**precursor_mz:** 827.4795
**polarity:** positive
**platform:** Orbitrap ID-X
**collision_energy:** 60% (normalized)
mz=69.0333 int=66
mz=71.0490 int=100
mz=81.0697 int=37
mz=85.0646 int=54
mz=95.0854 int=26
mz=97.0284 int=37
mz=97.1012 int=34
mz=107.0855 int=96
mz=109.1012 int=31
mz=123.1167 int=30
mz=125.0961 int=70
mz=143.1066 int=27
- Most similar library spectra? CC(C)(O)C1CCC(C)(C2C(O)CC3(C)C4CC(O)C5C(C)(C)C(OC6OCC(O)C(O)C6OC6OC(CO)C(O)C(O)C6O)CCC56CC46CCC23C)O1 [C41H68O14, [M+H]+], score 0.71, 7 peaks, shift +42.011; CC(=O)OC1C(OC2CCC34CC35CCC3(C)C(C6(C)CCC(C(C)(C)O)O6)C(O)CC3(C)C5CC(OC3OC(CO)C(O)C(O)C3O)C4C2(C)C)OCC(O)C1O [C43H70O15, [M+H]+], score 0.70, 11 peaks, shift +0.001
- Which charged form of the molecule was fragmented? [M+H]+
- Monoisotopic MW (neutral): 826.4715
- Formula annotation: C43H70O15
- Precursor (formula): C43H71O15+
- Which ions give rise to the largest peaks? 125.0961 C8H13O+, 107.0855 C8H11+, 97.1012 C7H13+, 97.0284 C5H5O2+, 85.0646 C5H9O+, 81.0697 C6H9+, 71.0490 C4H7O+, 69.0333 C4H5O+
- What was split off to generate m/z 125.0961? C35H58O14
- What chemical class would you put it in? Steroids and steroid derivatives / Steroidal glycosides
- Putative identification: Isoastragaloside II
- Identify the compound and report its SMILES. CC(=O)OC1C(O)COC(OC2CCC34CC35CCC3(C)C(C6(C)CCC(C(C)(C)O)O6)C(O)CC3(C)C5CC(OC3OC(CO)C(O)C(O)C3O)C4C2(C)C)C1O
- Natural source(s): Astragalus mongholicus, Astragalus membranaceus, Astragalus sieversianus
